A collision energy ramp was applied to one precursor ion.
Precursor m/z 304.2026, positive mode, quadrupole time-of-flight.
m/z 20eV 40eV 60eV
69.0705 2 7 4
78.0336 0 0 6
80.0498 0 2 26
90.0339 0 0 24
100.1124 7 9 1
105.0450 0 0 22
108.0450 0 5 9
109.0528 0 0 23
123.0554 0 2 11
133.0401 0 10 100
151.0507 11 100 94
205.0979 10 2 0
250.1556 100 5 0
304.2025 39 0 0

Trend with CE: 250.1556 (C13H20N3O2+) dominant early, 133.0401 (C7H5N2O+) dominant late.
Question: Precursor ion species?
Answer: [M+H]+
Question: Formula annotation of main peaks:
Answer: 250.1556 C13H20N3O2+; 151.0507 C7H7N2O2+; 133.0401 C7H5N2O+; 123.0554 C6H7N2O+; 109.0528 C6H7NO+; 105.0450 C6H5N2+; 90.0339 C6H4N+; 80.0498 C5H6N+
Question: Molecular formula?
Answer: C17H25N3O2
Question: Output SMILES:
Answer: CN(CC1CCC1)C(=O)NCc1ccnc(OCC2CC2)c1
